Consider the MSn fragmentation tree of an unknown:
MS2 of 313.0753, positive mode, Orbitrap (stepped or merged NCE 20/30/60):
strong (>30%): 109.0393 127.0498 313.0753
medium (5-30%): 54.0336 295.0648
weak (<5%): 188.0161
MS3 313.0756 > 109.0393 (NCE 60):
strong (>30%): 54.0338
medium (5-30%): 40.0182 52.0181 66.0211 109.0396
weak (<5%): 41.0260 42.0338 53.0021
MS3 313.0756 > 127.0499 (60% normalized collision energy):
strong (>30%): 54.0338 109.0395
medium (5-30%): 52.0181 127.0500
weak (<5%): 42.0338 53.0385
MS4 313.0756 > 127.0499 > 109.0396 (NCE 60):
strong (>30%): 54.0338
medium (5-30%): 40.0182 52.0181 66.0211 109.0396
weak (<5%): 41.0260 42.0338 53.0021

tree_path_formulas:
C15H13N4O2S+ -(C10H8N2OS)-> C5H5N2O+
Q: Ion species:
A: [M+H]+
Q: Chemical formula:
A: C15H12N4O2S
Q: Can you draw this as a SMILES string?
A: Cn1ccc(C(=O)Nc2nc3c(s2)COc2ccccc2-3)n1
